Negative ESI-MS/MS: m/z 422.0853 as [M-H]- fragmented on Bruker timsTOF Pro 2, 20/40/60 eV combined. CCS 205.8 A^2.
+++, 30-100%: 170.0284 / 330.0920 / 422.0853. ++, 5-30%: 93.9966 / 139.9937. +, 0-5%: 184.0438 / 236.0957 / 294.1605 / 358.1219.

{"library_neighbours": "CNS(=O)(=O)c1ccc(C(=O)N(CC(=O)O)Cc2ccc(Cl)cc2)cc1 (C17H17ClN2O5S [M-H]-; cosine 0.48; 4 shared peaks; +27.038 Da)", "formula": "C18H21N3O5S2", "smiles": "N1(c2cc(NC(=O)c3ccc(S(=O)(=O)NC)cc3)ccc2C)CCCS1(=O)=O"}
